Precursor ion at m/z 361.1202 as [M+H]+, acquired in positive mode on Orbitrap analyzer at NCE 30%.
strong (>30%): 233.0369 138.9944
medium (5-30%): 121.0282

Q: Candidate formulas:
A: C20H21ClO4 (+0.2 ppm), C22H12N6 (+1.6 ppm), C13H27Cl2N2O3P (-2.0 ppm), C17H22ClFO5 (-2.9 ppm), C12H19F3N2O7 (-4.2 ppm); 52 CHNOPSFCl formulas within 5 ppm
Q: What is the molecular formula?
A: C20H21ClO4
Q: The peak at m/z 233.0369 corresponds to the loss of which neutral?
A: C7H12O2
Q: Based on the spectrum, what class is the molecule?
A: Benzophenones
Q: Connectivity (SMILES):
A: CC(C)OC(=O)C(C)(C)Oc1ccc(C(=O)c2ccc(Cl)cc2)cc1
Q: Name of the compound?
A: fenofibrate
